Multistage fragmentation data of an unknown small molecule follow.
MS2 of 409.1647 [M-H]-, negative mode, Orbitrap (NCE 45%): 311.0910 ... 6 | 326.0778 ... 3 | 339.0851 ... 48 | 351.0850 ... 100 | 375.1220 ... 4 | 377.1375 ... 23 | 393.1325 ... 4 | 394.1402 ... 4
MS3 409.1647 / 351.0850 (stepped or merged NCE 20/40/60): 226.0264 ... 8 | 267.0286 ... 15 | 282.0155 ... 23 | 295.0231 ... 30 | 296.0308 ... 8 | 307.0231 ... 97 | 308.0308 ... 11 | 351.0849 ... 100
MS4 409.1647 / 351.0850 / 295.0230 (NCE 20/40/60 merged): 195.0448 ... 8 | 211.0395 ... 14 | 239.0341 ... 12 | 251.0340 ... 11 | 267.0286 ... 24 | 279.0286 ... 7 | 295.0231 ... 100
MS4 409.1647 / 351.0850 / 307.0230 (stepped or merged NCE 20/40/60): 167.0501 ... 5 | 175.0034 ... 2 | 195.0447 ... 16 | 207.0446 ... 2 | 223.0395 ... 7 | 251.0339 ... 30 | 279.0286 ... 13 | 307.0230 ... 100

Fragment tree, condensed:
C24H25O6-, minus C4H10 gives C20H15O6-, minus C4H8 gives C16H7O6-
C24H25O6-, minus C4H10 gives C20H15O6-, minus C3H8 gives C17H7O6-
Elemental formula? C24H26O6
Which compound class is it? 1-benzopyrans
Assigned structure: COc1c(O)cc2c(=O)c3c(O)cc(O)c(CC=C(C)C)c3oc2c1CC=C(C)C
Molecule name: Cratoxyarborenone E
